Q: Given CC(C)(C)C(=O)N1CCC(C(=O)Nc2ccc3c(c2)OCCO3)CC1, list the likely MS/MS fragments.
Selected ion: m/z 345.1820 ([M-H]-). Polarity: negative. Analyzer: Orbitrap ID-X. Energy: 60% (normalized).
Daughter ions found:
strong (>30%): 149.0118 100.0767 122.0248
medium (5-30%): 317.1513 41.9982 121.0170 168.1391 94.0296 120.0455
